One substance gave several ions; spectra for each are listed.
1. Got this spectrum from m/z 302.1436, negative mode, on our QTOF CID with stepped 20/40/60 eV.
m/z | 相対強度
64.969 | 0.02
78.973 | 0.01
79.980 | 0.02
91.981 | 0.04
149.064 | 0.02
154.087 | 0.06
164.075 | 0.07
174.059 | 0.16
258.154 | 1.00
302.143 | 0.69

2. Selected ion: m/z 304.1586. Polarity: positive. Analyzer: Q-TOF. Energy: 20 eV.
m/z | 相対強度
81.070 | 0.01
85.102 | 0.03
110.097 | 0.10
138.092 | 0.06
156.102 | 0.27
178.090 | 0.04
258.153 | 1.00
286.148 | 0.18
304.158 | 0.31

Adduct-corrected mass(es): 303.1509 from 302.1436 as [M-H]-; 303.1513 from 304.1586 as [M+H]+.
{"formula": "C14H25NO4S", "fragments": "from the [M+H]+ precursor, 286.148 C14H24NO3S+; 258.153 C13H24NO2S+; 156.102 C8H14NO2+; 138.092 C8H12NO+; 110.097 C7H12N+", "smiles": "C1CCC2(C(=O)O)CCN(S(=O)(=O)CCC(C)(C)C)C12"}
